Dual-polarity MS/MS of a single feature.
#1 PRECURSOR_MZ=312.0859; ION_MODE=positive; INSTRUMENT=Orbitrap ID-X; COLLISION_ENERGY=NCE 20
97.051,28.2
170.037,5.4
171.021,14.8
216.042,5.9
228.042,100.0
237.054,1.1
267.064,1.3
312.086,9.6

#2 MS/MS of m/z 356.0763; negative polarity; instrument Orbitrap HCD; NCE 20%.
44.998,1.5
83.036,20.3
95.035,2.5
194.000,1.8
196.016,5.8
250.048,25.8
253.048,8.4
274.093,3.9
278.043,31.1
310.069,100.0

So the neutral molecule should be 311.0786 from 312.0859 as [M+H]+; 311.0781 from 356.0763 as [M+HCOO]-.
1. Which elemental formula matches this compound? C12H14ClN5O3
2. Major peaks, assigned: from the [M+H]+ precursor, 228.042 C10H11ClNO3+, 216.042 C9H11ClNO3+, 171.021 C8H8ClO2+, 170.037 C8H9ClNO+, 97.051 C3H5N4+
3. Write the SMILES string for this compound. COc1cc(CNc2ncn[nH]2)cc(Cl)c1OCC(N)=O
